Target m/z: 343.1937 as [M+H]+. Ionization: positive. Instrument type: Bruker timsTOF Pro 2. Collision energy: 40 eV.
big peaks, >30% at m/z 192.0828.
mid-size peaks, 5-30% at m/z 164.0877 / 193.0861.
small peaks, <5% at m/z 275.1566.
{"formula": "C19H23FN4O", "smiles": "n1ccn(C2CCCC2NC(=O)c2ccc(N3CCCC3)c(F)c2)c1", "name": "3-fluoro-N-[2-(1H-imidazol-1-yl)cyclopentyl]-4-(pyrrolidin-1-yl)benzamide"}
